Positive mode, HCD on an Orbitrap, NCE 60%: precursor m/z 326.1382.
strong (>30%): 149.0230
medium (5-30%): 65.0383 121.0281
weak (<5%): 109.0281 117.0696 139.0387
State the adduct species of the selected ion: [M+H]+
Chemical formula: C19H19NO4
Q: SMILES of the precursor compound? CN(CC1Cc2ccccc2CO1)C(=O)c1ccc2c(c1)OCO2
